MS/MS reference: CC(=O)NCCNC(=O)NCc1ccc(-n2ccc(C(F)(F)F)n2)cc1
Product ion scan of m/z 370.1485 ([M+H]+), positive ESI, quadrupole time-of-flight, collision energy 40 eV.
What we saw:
86.060; 60 C4H8NO+
87.056; 36 C3H7N2O+
103.087; 4 C4H11N2O+
225.064; 100 C11H8F3N2+
242.090; 7 C11H11F3N3+
Ion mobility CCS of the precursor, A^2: 173.4
